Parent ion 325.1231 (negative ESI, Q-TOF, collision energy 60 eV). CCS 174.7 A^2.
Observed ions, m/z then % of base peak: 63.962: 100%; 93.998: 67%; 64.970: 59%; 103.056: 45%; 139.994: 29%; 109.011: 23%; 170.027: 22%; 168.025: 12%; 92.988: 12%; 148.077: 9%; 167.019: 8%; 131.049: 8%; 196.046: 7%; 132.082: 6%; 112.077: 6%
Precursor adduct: [M-H]-. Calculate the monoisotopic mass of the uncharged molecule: 326.1300. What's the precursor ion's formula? C15H21N2O4S-. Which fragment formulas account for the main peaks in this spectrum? 170.027 C7H8NO2S-; 168.025 C8H8O2S-; 139.994 C6H4O2S-; 109.011 C6H5S-; 103.056 C8H7-; 93.998 CH4NO2S-; 64.970 HO2S-; 63.962 O2S-. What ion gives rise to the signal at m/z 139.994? C6H4O2S-. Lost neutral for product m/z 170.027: C8H13NO2. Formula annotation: C15H22N2O4S. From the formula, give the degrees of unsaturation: 6. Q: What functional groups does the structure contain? amide; sulfonamide; benzene ring. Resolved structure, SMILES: CNS(=O)(=O)c1ccc(CCC(=O)NCC2CCOC2)cc1.
